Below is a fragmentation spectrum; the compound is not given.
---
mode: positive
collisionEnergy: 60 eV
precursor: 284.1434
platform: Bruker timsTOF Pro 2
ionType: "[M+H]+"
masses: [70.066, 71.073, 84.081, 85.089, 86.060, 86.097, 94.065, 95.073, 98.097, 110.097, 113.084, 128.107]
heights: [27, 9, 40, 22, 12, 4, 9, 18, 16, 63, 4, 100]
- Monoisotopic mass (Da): 283.1354
- Which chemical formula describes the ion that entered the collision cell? C13H22N3O2S+
- What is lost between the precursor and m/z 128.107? C6H8N2OS
- Formula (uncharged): C13H21N3O2S
- RDB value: 5
- Name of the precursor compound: N-(4,5-dimethyl-1,3-thiazol-2-yl)-2-(2,6-dimethylmorpholin-4-yl)acetamide
- Any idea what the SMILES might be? Cc1nc(NC(=O)CN2CC(C)OC(C)C2)sc1C
